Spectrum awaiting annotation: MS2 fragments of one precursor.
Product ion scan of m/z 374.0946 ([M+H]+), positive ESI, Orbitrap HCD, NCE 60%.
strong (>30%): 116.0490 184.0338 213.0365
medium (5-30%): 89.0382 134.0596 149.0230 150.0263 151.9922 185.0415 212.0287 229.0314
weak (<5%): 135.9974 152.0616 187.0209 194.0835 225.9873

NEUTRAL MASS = 373.0885
FORMULA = C21H15N3O2S
SMILES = N#Cc1ccccc1CN1N=C(c2ccccc2)c2ccccc2S1(=O)=O
